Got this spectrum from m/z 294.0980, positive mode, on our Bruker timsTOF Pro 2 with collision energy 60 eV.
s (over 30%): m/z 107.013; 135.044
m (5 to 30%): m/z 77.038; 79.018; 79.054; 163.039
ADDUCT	[M+H]+
NEUTRAL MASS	293.0899
PRECURSOR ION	C14H16NO6+
FRAGMENTS	163.039 C9H7O3+; 135.044 C8H7O2+; 107.013 C6H3O2+
DIAGNOSTIC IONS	77.038 = phenyl
FORMULA	C14H15NO6
RDBE	8
GROUPS	carboxylic acid; amide; benzene ring; morpholine
SMILES	O=C(O)C1CN(C(=O)c2ccc3c(c2)OCCO3)CCO1
